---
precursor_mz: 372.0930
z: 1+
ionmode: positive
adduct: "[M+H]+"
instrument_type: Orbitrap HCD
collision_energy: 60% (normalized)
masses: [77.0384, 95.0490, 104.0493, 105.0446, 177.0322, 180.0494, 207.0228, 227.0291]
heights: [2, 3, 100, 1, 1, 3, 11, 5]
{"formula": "C17H11F6N3", "groups": "benzene ring; trifluoromethyl", "smiles": "FC(F)(F)C1(C(F)(F)F)N=C(c2ccccc2)NC(c2ccccc2)=N1"}
